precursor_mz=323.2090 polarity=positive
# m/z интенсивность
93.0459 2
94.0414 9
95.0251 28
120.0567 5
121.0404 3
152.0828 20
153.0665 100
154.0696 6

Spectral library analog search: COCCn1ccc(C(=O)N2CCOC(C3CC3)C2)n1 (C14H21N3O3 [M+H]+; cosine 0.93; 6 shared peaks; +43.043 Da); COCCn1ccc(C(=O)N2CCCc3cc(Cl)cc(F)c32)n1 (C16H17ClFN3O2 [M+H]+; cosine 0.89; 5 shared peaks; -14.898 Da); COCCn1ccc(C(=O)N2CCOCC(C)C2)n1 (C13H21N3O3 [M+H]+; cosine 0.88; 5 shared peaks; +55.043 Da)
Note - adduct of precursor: [M+H]+
Mass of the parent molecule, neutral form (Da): 322.2005
Candidate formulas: C16H26N4O3 (+3.8 ppm), C16H26F4N2 (-4.6 ppm), C16H34O2S2 (+5.3 ppm), C13H28ClFN6 (-9.6 ppm); 18 CHNOPSFCl formulas within 10 ppm
Give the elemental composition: C16H26N4O3
Assign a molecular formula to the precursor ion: C16H27N4O3+
What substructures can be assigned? amide; lactam; methoxy; pyrazole
Molecule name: 4-[1-(2-methoxyethyl)-1H-pyrazole-3-carbonyl]-3-(2-methylpropyl)-1,4-diazepan-2-one
2D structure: COCCn1ccc(C(=O)N2CCCNC(=O)C2CC(C)C)n1
MS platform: Bruker timsTOF Pro 2
CE: 60 eV
